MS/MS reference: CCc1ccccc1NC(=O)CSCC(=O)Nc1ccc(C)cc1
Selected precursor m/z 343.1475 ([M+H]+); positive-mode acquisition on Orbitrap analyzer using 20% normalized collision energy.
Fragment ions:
208.0790 (100, C11H14NOS+), 194.0632 (85, C10H12NOS+), 236.0742 (53, C12H14NO2S+), 222.0585 (50, C11H12NO2S+), 120.0803 (16, C8H10N+), 343.1480 (6, C19H23N2O2S+), 325.1377 (4, C19H21N2OS+), 134.0960 (3, C9H12N+)
